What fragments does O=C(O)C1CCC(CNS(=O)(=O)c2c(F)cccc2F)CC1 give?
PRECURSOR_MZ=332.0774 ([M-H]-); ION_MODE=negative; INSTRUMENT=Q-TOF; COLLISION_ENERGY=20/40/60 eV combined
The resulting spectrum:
**S (over 30%)** 93.0153 / 171.9876 [C6H3FNO2S-] / 312.0724 [C14H15FNO4S-] / 332.0784 [C14H16F2NO4S-]
**M (5 to 30%)** 77.9664 [NO2S-] / 95.0303 [C6H4F-] / 113.0208 [C6H3F2-] / 158.9920 [C6H4FO2S-] / 191.9937 [C6H4F2NO2S-] / 218.0496 [C8H12NO4S-] / 248.1090
**W (up to 5%)** 73.0091 / 154.0871 [C8H12NO2-] / 204.1190 / 268.0820
